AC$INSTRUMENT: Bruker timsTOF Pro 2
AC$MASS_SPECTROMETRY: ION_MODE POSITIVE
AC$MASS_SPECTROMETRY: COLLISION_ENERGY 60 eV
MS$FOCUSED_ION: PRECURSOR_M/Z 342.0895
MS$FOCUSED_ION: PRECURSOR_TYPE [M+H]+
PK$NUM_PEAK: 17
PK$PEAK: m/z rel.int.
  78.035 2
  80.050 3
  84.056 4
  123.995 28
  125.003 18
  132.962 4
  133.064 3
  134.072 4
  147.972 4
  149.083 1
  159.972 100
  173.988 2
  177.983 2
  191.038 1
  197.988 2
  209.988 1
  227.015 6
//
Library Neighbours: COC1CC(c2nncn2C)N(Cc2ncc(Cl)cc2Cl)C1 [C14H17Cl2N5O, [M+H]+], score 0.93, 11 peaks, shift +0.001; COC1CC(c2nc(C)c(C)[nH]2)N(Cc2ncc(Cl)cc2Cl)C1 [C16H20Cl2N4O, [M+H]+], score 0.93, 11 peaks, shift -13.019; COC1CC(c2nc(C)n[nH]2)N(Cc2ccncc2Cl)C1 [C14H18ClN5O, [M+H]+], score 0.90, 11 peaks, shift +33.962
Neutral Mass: 341.0810
Formula: C14H17Cl2N5O
Rdbe: 8
Smiles: COC1CC(c2nc(C)n[nH]2)N(Cc2ncc(Cl)cc2Cl)C1
